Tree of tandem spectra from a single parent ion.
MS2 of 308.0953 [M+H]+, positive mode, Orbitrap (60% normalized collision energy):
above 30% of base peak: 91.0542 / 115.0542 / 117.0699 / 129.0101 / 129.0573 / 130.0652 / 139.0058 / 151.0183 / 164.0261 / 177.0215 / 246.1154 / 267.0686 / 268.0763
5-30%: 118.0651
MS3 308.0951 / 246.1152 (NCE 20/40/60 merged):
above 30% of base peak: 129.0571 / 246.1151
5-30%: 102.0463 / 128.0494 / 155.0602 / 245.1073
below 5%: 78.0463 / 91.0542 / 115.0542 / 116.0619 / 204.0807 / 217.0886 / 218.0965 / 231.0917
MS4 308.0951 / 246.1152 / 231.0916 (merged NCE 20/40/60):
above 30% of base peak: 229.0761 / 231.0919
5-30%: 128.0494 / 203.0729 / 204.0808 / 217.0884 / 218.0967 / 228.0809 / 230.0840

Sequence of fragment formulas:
C18H15ClN3+, minus CHClN gives C17H14N2+, minus CH3 gives C16H11N2+
{"formula": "C18H14ClN3", "smiles": "Cc1ccc(-c2cc(CC#N)n(-c3ccc(Cl)cc3)n2)cc1"}
